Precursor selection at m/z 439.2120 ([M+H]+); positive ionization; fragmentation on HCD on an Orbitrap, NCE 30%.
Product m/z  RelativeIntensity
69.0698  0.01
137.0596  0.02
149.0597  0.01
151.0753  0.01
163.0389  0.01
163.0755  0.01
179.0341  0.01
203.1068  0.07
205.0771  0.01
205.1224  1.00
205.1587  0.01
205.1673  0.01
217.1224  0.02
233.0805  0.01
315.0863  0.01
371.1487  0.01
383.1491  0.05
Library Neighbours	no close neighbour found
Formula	C26H30O6
Precursor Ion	C26H31O6+
Class	O-methylated isoflavonoids
Np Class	Shikimates and Phenylpropanoids / Isoflavonoids / Isoflavanones
Smiles	C=CC(C)(C)c1cc(C2COc3cc(O)c(CC=C(C)C)c(O)c3C2=O)c(OC)cc1O
Name	Tomentosanol A
